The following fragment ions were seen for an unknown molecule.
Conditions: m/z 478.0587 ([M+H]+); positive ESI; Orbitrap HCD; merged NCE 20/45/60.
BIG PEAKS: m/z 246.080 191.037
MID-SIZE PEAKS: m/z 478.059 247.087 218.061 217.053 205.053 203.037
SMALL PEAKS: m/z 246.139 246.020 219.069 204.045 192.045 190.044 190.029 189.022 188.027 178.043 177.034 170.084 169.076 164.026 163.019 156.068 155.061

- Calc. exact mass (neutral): 477.0510
- What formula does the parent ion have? C19H17ClN5O6S+
- What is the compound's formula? C19H16ClN5O6S
- How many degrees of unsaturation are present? 14
- Moieties: nitro, sulfonamide, benzene ring, pyridine, piperazine, aryl chloride
- Molecule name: VR23
- Structure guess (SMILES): O=[N+]([O-])c1ccc(S(=O)(=O)N2CCN(c3ccnc4cc(Cl)ccc34)CC2)c([N+](=O)[O-])c1
